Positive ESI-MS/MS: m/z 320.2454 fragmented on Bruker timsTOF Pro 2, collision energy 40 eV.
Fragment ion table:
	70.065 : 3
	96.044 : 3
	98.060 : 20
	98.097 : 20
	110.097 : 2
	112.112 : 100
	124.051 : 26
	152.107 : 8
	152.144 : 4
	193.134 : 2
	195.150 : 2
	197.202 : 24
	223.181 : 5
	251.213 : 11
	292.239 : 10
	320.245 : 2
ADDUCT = [M+H]+
FORMULA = C17H29N5O
SMILES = CC1CCN(CC2CCCN(C(=O)Cc3cnnn3C)C2)CC1
